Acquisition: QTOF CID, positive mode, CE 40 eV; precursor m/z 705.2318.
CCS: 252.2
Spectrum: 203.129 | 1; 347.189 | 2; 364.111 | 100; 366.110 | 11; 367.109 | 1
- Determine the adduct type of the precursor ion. [2M+Na]+
- MolecularFormula: C15H20FN3O3S
